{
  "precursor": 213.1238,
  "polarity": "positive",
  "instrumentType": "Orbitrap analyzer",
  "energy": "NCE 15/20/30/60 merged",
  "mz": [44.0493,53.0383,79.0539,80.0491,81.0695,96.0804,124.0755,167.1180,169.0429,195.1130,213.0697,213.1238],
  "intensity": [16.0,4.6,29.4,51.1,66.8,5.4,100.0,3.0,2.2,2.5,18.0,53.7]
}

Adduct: [M+H]+
Formula: C10H16N2O3
Smiles: CC(NC(=O)N1CC2CCC1C2)C(=O)O
